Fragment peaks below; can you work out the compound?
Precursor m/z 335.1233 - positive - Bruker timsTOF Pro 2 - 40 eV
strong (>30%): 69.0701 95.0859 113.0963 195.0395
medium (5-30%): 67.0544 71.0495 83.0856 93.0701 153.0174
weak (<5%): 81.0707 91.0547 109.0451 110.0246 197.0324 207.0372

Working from [M+H]+: M = 335.1233 - 1.0073 = 334.1160 Da.
Mass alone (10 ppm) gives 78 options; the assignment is C17H19FN2O2S, error +2.7 ppm, RDBE 9.
Top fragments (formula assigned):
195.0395 C9H8FN2S+, loss of C8H12O2
113.0963 C7H13O+, loss of C10H7FN2OS
95.0859 C7H11+, loss of C10H9FN2O2S
83.0856 C6H11+, loss of C11H9FN2O2S
69.0701 C5H9+, loss of C12H11FN2O2S
Product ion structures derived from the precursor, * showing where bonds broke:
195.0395 *Nc1ncc(-c2cccc(F)c2)s1
113.0963 *C1(CC)CCOCC1
In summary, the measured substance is CCC1(C(=O)Nc2ncc(-c3cccc(F)c3)s2)CCOCC1, of composition C17H19FN2O2S.
